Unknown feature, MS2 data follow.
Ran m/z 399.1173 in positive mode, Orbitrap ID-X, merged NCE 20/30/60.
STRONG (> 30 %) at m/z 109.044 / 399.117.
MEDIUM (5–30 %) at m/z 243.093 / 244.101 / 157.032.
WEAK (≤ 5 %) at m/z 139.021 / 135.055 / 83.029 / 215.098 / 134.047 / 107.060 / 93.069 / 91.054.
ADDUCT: [M+H]+
NEUTRAL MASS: 398.1100
PRECURSOR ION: C21H20FN2O3S+
FRAGMENTS: 243.093 C14H12FN2O+; 157.032 C7H9O2S+; 139.021 C7H7OS+; 135.055 C7H7N2O+; 109.044 C7H6F+
DIAGNOSTIC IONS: 109.044 = fluorobenzyl
FORMULA: C21H19FN2O3S
SMILES: O=S(=O)(NN=Cc1ccc(OCc2ccccc2F)cc1)c1ccc(C)cc1
